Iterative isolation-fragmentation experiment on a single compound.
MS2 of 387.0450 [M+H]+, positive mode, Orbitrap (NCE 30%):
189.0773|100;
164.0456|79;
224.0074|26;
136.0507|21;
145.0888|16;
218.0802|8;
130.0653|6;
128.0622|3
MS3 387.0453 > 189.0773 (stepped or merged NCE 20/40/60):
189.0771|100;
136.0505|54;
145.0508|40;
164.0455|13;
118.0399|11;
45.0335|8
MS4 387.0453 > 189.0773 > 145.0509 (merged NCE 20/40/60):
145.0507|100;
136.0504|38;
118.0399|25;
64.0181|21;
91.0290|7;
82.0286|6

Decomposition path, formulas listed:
C17H16BrN4O2+ -(C8H7BrO)-> C9H9N4O+ -(C2H4O)-> C7H5N4+
Formula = C17H15BrN4O2
Smiles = O=C(c1ccc2[nH]cnc2n1)N1CCOC(c2ccc(Br)cc2)C1
